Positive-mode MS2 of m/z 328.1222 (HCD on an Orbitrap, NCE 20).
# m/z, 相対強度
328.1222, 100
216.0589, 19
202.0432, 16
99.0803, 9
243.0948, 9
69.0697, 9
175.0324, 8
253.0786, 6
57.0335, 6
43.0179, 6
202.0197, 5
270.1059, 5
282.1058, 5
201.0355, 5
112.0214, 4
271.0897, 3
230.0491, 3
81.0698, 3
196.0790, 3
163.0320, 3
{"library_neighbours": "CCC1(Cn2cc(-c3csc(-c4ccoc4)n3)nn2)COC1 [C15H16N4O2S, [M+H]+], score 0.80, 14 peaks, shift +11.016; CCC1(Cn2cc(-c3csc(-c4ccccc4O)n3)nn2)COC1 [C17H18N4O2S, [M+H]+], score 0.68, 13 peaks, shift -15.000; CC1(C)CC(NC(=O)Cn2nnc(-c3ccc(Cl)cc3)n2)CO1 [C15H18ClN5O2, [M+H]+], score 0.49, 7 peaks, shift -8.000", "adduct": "[M+H]+", "candidate_formulas": "C16H17N5OS (-1.4 ppm), C11H17F4N5S (+2.6 ppm), C11H20F2N3O4P (-3.1 ppm), C13H23F2NO2S2 (+3.4 ppm), C11H21NO10 (-5.0 ppm); 23 CHNOPSFCl formulas within 5 ppm", "formula": "C16H17N5OS", "fragments": "216.0589 C11H10N3S+, 202.0432 C10H8N3S+, 99.0803 C6H11O+", "smiles": "CCC1(Cn2cc(-c3csc(-c4ccccn4)n3)nn2)COC1"}
